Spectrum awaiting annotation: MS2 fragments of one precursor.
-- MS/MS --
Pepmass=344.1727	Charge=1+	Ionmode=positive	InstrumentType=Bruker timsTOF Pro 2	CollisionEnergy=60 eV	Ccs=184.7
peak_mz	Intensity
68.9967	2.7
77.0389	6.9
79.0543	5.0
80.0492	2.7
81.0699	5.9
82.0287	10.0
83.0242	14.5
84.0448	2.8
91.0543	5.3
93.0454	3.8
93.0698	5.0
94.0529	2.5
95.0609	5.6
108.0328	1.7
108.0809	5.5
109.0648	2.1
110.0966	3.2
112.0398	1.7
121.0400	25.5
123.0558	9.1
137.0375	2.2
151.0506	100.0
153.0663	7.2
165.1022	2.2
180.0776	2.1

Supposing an [M+H]+ ion, M works out to 344.1727 - 1.0073 = 343.1654 Da.
42 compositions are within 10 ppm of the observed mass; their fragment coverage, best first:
C17H21N5O3 +2.9 ppm, 100%
C14H25N5O3S -7.0 ppm, 100%
C14H22FN5O4 -0.5 ppm, 99%
C15H26N3O4P -2.0 ppm, 99%
Rather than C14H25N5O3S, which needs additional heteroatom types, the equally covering C17H21N5O3 is selected (+2.9 ppm, RDBE 10).
Annotated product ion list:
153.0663 C7H9N2O2+, loss of C10H13N3O
151.0506 C7H7N2O2+, loss of C10H15N3O
123.0558 C6H7N2O+, loss of C11H15N3O2
121.0400 C6H5N2O+, loss of C11H17N3O2
95.0609 C5H7N2+, loss of C12H15N3O3
83.0242 C3H3N2O+, loss of C14H19N3O2
81.0699 C6H9+, loss of C11H13N5O3
Product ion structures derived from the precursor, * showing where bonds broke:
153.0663 *C(=O)c1cnc(C)nc1OC
151.0506 *C(=O)c1cnc(C)nc1OC
123.0558 *c1cnc(C)nc1OC
121.0400 *c1cnc(C)nc1OC
Solution: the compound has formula C17H21N5O3 and SMILES n1c(C)noc1C12CCCC1CN(C(=O)c1cnc(C)nc1OC)C2.
